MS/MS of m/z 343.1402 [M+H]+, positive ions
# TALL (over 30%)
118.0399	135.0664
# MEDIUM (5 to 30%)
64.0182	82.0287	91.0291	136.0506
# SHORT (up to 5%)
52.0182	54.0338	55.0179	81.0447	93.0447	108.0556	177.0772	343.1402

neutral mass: 342.1328
formula: C17H18N4O4
fragments: 135.0664 C6H7N4+, 118.0399 C6H4N3+
rdbe: 11
smiles: Nc1ncnc2c1ccn2C1OC(C(O)c2ccccc2)C(O)C1O
instrument: Orbitrap ID-X, MSn scans merged into one pseudo-MS2
collision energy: stepped or merged NCE 20/30/40/60
